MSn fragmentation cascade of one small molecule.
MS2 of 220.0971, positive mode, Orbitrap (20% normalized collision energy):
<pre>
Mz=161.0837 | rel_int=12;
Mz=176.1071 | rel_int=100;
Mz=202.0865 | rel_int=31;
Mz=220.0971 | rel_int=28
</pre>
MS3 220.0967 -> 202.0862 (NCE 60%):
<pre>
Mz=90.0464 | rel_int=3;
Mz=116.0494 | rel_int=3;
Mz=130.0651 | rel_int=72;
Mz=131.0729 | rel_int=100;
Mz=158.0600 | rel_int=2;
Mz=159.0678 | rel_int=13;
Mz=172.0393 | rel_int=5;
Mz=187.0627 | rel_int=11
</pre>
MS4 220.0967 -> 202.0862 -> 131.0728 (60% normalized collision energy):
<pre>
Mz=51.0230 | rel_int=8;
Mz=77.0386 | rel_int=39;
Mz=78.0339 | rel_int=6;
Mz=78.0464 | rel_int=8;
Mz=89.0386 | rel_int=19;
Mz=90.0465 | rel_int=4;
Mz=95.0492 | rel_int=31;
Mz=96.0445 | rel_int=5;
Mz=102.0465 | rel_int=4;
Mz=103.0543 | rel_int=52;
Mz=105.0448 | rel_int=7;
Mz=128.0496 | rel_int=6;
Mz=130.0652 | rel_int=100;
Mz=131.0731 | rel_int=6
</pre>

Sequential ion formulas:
C12H14NO3+ -(H2O)-> C12H12NO2+ -(C3H3O2)-> C9H9N+
Ion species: [M+H]+. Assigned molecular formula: C12H13NO3. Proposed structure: COc1ccc2c(c1)c(C(=O)O)c(C)n2C.
